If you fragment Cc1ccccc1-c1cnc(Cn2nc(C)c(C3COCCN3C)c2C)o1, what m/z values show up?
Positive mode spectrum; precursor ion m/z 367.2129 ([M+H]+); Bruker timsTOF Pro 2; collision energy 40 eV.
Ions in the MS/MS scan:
strong (>30%): 117.071 172.077 [C11H10NO+]
medium (5-30%): 115.055
weak (<5%): 91.055 [C7H7+] 164.119 [C9H14N3+] 119.050
Ion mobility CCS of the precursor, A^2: 198.4
